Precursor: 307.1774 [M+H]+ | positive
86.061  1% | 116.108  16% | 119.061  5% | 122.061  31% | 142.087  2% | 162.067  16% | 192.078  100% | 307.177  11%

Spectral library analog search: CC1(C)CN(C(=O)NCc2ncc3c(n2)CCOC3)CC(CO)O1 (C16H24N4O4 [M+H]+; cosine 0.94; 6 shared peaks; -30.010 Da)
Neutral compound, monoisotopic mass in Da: 306.1692
Possible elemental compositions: C12H23FN4O4 (-0.7 ppm), C15H22N4O3 (+3.0 ppm), C15H30O2S2 (+4.6 ppm), C9H23N8O2P (+6.4 ppm), C15H25ClF2N2 (+8.8 ppm); 16 CHNOPSFCl formulas within 10 ppm
MolecularFormula: C15H22N4O3
Main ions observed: 192.078 C9H10N3O2+; 162.067 C8H8N3O+; 122.061 C7H8NO+; 119.061 C7H7N2+; 116.108 C6H14NO+
Q: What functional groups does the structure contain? urea; morpholine; pyrimidine
Enter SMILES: C1OCCc2nc(CNC(=O)N3CCOC(C)C3C)ncc21
Which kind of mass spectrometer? Bruker timsTOF Pro 2
CE: stepped 20/40/60 eV
